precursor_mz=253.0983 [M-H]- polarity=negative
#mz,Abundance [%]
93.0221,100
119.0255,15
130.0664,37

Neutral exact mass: 254.1055
Top-ranked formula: C15H14N2O2
Which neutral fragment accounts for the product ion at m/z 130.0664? C6H5NO2
Which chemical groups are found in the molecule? amide; benzene ring; pyridine
Annotation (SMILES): O=c1cc(C(=O)N2CCc3c(C)cccc32)cc[nH]1
MS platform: Bruker timsTOF Pro 2
Which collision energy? 60 eV
Collision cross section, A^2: 166.3
